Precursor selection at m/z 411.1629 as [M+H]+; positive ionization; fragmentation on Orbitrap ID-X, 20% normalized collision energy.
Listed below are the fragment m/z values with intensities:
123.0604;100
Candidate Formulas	C22H20F2N4O2 (+0.5 ppm), C12H27FN2O12 (+2.0 ppm), C17H21ClF2N8 (+2.6 ppm); 82 CHNOPSFCl formulas within 5 ppm
Formula	C22H20F2N4O2
Smiles	c1(C(=O)NCc2ccc(F)c(C)c2)cc(C(=O)NCc2ccc(F)c(C)c2)ncn1
